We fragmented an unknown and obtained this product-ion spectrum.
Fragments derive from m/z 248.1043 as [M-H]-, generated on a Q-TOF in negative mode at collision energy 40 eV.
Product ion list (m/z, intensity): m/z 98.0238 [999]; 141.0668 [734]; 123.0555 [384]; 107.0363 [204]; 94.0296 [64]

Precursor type [M-H]-; M(neutral) = 248.1043 + 1.0073 = 249.1116 Da.
10 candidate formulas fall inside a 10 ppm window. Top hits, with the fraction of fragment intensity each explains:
C12H15N3O3 +0.9 ppm, 100%
C9H16FN3O4 -3.6 ppm, 100%
C10H20NO4P -5.7 ppm, 100%
Tied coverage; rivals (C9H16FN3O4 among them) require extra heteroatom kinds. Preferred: C12H15N3O3, +0.9 ppm, RDBE 7.
Subformula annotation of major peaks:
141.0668 C6H9N2O2-, loss of C6H5NO
123.0555 C6H7N2O-, loss of C6H7NO2
107.0363 C6H5NO-, loss of C6H9N2O2
98.0238 C4H4NO2-, loss of C8H10N2O
94.0296 C5H4NO-, loss of C7H10N2O2
Verdict: C1(C(=O)NCc2ncccc2O)CC(=O)N(C)C1 (formula C12H15N3O3).
